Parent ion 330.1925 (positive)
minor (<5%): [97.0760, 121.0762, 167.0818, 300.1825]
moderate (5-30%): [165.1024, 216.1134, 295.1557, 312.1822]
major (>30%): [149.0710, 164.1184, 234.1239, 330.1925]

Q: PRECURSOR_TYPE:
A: [M+H]+
Q: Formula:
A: C17H23N5O2
Q: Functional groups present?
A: amide; pyridine; pyrazole
Q: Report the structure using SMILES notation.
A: Cc1c(C2OCCC2NC(=O)c2ccnc(N(C)C)c2)cnn1C
Q: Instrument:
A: Orbitrap ID-X
Q: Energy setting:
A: 20% (normalized)
